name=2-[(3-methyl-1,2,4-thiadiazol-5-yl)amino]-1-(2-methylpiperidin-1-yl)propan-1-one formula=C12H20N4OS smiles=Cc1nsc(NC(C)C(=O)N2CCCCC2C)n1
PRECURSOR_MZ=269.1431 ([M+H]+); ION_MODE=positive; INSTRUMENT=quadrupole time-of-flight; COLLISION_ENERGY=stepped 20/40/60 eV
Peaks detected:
{74.0063; 8 | 98.0970; 2 <C6H12N+> | 100.1123; 40 <C6H14N+> | 101.0172; 30 <C3H5N2S+> | 142.0442; 100 <C5H8N3S+> | 170.0388; 29 <C6H8N3OS+> | 269.1436; 30 <C12H21N4OS+>}
CCS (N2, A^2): 163.6
